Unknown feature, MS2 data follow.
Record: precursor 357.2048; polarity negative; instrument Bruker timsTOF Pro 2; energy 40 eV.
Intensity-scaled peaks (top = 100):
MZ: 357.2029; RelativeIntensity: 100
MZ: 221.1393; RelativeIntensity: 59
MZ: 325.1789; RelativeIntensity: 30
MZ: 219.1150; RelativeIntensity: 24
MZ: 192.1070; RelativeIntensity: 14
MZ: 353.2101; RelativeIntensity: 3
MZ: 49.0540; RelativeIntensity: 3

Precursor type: [M-H]-. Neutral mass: 358.2117. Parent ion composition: C18H25N6O2-. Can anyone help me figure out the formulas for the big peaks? 325.1789 C17H21N6O-, 221.1393 C11H17N4O-. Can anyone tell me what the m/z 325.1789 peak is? C17H21N6O-. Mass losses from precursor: CH4O (methanol) to 325.1789. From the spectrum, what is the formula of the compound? C18H26N6O2. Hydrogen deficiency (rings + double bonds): 9. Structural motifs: amide, methoxy, pyrrolidine, pyrazole. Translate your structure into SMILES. COCc1n[nH]c(C2CN(C(=O)c3c(C)nn(C)c3C)CC2C2CC2)n1.
